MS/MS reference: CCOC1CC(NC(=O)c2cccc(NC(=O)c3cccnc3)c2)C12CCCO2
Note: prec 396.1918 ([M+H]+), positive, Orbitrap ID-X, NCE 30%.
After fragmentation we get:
over 30%: 225.066 [C13H9N2O2+]
5 to 30%: 80.049 [C5H6N+] / 81.069 [C6H9+] / 108.080 [C7H10N+] / 109.064 [C7H9O+] / 111.080 [C7H11O+] / 143.118 / 155.106 [C9H15O2+]
